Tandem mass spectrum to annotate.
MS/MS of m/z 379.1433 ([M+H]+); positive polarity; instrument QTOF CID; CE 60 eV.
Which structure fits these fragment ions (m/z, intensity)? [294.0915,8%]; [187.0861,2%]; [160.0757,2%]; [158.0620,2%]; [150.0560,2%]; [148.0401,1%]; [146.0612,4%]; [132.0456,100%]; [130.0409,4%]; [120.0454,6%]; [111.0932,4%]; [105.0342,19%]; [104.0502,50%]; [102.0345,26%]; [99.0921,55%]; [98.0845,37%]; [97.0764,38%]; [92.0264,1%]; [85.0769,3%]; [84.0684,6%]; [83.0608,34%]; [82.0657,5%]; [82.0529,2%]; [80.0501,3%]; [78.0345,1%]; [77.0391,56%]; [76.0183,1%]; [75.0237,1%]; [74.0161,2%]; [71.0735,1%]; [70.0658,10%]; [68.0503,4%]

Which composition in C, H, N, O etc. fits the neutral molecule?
C17H22N4O4S
Which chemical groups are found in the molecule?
amide; tertiary amine; sulfonamide; benzene ring; piperazine
Please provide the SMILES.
O=C(CN1CCN(S(=O)(=O)Cc2noc3ccccc23)CC1)NC1CC1
